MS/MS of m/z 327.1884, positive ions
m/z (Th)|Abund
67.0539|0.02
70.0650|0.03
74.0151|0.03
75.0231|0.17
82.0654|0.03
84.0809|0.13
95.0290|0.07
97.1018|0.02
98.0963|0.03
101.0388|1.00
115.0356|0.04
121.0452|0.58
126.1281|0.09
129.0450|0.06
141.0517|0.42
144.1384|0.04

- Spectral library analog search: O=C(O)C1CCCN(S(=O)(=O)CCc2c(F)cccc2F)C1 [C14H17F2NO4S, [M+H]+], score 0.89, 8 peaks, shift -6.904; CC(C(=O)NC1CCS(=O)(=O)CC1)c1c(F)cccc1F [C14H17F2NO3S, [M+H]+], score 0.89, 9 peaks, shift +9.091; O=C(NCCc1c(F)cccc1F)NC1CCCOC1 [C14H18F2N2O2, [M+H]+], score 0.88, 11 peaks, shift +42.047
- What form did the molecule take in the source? [M+H]+
- Molecular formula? C17H24F2N2O2
- Formula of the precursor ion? C17H25F2N2O2+
- Moieties: alcohol; urea; benzene ring; piperidine; aryl fluoride
- Identify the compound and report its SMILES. c1(F)ccc(C(C)NC(=O)N2CCC(CC)(CO)CC2)c(F)c1
- Instrument: Bruker timsTOF Pro 2
- Which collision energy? 60 eV
- Collision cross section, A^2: 177.8
